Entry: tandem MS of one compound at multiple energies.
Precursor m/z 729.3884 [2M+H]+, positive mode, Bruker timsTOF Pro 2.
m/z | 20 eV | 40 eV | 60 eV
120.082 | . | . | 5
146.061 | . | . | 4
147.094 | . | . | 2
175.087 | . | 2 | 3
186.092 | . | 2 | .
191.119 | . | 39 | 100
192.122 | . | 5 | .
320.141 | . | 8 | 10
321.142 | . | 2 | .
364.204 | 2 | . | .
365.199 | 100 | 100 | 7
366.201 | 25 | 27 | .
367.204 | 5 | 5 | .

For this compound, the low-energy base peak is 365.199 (C21H25N4O2+) and the high-energy base peak is 191.119 (C11H15N2O+).
1. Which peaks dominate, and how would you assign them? 365.199 C21H25N4O2+, 320.141 C19H18N3O2+, 191.119 C11H15N2O+
2. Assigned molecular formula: C21H24N4O2
3. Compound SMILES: CCNC(=O)c1ccc(NCc2nc(-c3ccc(CC)cc3)no2)c(C)c1
